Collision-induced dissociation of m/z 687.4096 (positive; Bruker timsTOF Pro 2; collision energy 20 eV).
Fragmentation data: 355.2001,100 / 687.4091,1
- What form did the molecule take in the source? [2M+Na]+
- Determine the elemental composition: C19H28N2O3
